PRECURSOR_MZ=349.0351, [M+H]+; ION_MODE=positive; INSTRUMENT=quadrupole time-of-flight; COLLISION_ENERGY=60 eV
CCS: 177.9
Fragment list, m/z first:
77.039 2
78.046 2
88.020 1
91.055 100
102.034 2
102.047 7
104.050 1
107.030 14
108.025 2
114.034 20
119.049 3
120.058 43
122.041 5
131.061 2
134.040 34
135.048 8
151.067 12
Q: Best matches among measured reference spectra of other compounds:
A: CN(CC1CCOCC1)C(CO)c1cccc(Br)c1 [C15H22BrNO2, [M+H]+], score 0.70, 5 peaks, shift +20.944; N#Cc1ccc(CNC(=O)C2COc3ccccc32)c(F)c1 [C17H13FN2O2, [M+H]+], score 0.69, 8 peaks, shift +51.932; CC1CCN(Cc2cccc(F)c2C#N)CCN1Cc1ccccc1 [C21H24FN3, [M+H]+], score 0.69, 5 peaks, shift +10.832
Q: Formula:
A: C16H14BrFN2O
Q: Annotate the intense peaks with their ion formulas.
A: 151.067 C8H8FN2+, 135.048 C8H6FN+, 134.040 C8H5FN+, 122.041 C7H5FN+, 120.058 C8H8O+, 114.034 C8H4N+, 107.030 C7H4F+, 91.055 C7H7+
Q: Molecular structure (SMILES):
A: N#Cc1cc(CNC(CO)c2cccc(Br)c2)ccc1F
